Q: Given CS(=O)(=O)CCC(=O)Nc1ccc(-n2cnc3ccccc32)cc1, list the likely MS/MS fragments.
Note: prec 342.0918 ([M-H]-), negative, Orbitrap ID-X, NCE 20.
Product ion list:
High [> 30 %]: 342.0916	78.9855	132.9961 | Mid [5–30 %]: 262.0982	69.0341	63.9620	208.0875
